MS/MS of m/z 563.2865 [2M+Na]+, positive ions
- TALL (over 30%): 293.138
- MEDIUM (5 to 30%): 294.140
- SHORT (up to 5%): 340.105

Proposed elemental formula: C15H18N4O
For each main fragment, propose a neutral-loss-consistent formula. 293.138 C15H18N4NaO+
Instrument: Bruker timsTOF Pro 2
Energy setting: stepped 20/40/60 eV
Collision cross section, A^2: 244.2
